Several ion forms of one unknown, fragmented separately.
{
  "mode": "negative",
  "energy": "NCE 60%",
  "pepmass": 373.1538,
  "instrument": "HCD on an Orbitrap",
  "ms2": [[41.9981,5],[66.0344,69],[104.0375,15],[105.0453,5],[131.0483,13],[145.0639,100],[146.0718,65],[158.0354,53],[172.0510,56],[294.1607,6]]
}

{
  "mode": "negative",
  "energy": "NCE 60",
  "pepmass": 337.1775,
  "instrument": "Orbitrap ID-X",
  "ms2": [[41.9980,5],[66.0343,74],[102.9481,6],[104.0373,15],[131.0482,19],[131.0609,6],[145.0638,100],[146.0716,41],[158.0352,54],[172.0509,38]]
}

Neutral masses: 338.1844 from 373.1538 as [M+Cl]-; 338.1848 from 337.1775 as [M-H]-.
Formula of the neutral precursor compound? C18H22N6O
Peak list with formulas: from the [M-H]- precursor, 104.0373 C6H4N2-, 66.0343 C4H4N-, 41.9980 CNO-
Translate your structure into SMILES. Cc1nnnn1-c1cccc(NC(=O)C(CC(C)C)n2cccc2)c1
